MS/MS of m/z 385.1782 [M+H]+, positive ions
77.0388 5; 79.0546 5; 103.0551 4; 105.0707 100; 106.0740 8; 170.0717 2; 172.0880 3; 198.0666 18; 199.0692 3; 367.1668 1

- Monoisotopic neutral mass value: 384.1699
- Molecular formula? C22H20N6O
- Molecular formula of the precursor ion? C22H21N6O+
- Resolved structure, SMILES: Cc1ccccc1Cn1ccc(NC(=O)c2ccc(Nc3ncccn3)cc2)n1
- Instrument: Bruker timsTOF Pro 2
- Collision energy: 40 eV
- Collision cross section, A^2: 202.3
